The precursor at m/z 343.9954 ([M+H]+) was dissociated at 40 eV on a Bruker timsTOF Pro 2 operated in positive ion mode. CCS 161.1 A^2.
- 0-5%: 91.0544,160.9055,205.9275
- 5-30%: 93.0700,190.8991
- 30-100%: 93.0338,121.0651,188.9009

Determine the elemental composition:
C13H14BrNO3S
2D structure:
c1csc(C(=O)NC2C3CCC(C3)C2C(=O)O)c1Br
